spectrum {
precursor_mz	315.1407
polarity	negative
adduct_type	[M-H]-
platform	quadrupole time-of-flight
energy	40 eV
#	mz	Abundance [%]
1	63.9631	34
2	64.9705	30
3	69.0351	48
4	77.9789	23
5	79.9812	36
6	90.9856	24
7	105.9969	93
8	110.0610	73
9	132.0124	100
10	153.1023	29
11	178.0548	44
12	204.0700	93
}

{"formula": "C14H24N2O4S", "fragments": "204.0700 C8H14NO3S-; 132.0124 C4H6NO2S-; 105.9969 C2H4NO2S-", "groups": "sulfonamide", "smiles": "Cc1noc(C)c1CC(C)NS(=O)(=O)CCOCC1CC1", "name": "2-(cyclopropylmethoxy)-N-[1-(3,5-dimethyl-1,2-oxazol-4-yl)propan-2-yl]ethane-1-sulfonamide"}
